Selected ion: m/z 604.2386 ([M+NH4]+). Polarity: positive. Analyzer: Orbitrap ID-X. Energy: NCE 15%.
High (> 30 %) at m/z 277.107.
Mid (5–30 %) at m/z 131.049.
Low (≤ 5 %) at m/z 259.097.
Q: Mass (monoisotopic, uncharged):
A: 586.2050
Q: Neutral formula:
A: C30H34O12
Q: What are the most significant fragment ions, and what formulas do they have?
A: 277.107 C15H17O5+, 131.049 C9H7O+
Q: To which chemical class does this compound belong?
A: Cinnamic acids and derivatives / Cinnamic acid esters
Q: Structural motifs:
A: ester; alcohol; glycoside; benzene ring
Q: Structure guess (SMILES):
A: CC1OC(OCC2OC(OC(=O)C=Cc3ccccc3)C(O)C(O)C2O)C(O)C(OC(=O)C=Cc2ccccc2)C1O
